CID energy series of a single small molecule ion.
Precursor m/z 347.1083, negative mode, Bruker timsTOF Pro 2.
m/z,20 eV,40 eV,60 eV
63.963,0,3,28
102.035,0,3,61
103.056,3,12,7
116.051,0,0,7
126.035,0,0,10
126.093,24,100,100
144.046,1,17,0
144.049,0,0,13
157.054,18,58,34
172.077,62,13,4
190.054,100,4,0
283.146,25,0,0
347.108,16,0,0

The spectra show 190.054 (C7H12NO3S-) as the strongest signal at low energy, with 126.093 (C7H12NO-) taking its place at high energy.
Q: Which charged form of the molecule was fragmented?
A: [M-H]-
Q: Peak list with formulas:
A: 190.054 C7H12NO3S-; 144.049 C6H10NOS-; 144.046 C9H6NO-; 126.093 C7H12NO-; 126.035 C9H4N-; 63.963 O2S-
Q: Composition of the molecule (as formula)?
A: C17H20N2O4S
Q: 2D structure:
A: O=C(CS(=O)(=O)Cc1cc(-c2ccccc2)on1)NC1CCCC1
